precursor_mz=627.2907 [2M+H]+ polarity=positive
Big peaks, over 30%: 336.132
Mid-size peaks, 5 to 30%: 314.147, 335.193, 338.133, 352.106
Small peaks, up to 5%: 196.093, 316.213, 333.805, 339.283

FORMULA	C17H19N3O3
PRECURSOR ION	C34H39N6O6+
INSTRUMENT	Bruker timsTOF Pro 2
COLLISION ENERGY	20 eV
CCS	238.6
